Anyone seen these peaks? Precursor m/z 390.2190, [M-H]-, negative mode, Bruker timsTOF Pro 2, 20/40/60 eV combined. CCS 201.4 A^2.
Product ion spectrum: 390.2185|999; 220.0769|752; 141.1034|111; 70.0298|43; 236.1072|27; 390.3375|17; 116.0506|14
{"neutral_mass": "391.2260", "candidate_formulas": "C24H29N3O2 (+0.8 ppm), C19H27F2N7 (-8.5 ppm), C29H29N (-9.5 ppm); 45 CHNOPSFCl formulas within 10 ppm", "formula": "C24H29N3O2", "precursor_ion": "C24H28N3O2-", "fragments": "220.0769 C15H10NO-, 141.1034 C7H13N2O-, 70.0298 C3H4NO-", "name": "2-ethyl-N-[2-(1H-indol-3-yl)-2-(4-methoxyphenyl)ethyl]pyrrolidine-3-carboxamide", "smiles": "CCC1NCCC1C(=O)NCC(c1ccc(OC)cc1)c1c[nH]c2ccccc12"}
